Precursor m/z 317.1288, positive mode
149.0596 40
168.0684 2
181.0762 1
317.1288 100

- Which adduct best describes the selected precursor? [M+H]+
- Elemental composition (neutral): C20H16N2O2
- Can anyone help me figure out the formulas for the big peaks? 149.0596 C9H9O2+
- Predicted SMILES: CC(=O)Oc1ccc(Cn2cnc3cc4ccccc4cc32)cc1
- Instrument: Orbitrap ID-X
- Energy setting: NCE 20%
